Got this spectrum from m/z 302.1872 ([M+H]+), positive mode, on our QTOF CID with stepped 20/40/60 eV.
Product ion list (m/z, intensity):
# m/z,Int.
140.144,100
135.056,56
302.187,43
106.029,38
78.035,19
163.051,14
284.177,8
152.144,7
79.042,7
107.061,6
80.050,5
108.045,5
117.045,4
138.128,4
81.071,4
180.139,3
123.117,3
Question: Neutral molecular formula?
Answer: C17H23N3O2
Question: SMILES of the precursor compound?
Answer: CC1(C)CN(C(=O)CNC(=O)c2cccnc2)C2CCCC21
